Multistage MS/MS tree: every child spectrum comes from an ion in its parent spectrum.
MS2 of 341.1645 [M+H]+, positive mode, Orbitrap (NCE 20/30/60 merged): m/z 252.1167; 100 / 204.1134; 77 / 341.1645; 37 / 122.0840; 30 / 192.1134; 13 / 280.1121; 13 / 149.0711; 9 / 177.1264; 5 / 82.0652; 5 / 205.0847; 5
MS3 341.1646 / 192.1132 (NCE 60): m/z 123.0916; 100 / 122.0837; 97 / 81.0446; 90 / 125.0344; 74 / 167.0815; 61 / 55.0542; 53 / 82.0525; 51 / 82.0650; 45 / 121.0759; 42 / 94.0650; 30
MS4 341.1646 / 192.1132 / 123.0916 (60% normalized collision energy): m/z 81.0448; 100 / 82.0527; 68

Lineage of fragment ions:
C15H25N4O3S+, minus C5H11NO2S gives C10H14N3O+, minus C3H3NO gives C7H11N2+
{"formula": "C15H24N4O3S", "smiles": "CON(C)C(=O)C(CCSC)NC(=O)c1cnc2n1CCCC2"}
